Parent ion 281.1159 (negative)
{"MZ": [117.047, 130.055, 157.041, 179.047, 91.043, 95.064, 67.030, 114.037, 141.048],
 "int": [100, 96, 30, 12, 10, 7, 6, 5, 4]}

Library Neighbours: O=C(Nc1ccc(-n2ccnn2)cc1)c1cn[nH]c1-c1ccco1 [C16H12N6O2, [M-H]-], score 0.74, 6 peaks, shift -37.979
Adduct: [M-H]-
Neutral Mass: 282.1229
Formula: C14H14N6O
Groups: amide; benzene ring; pyrazole
Smiles: CCn1cc(C(=O)Nc2ccc(-n3ccnn3)cc2)cn1
Name: 1-ethyl-N-[4-(1H-1,2,3-triazol-1-yl)phenyl]-1H-pyrazole-4-carboxamide
Instrument: Bruker timsTOF Pro 2
Collision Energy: 60 eV
Ccs: 172.8
